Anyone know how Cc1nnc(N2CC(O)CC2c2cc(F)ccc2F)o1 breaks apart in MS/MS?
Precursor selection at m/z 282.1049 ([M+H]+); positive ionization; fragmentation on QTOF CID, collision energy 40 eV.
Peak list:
dominant (above 30% of base peak): 83.025 [C3H3N2O+], 142.062 [C5H8N3O2+]
intermediate (5-30%): 100.052 [C3H6N3O+], 127.037 [C7H5F2+], 133.046, 145.046, 160.057, 164.044, 165.052 [C10H7F2+], 180.062 [C10H8F2N+]
minor (below 5%): 85.040 [C3H5N2O+], 99.056, 113.059, 115.055, 119.030, 139.037 [C8H5F2+], 153.052 [C9H7F2+], 179.056 [C10H7F2N+], 182.079 [C10H10F2N+], 221.089
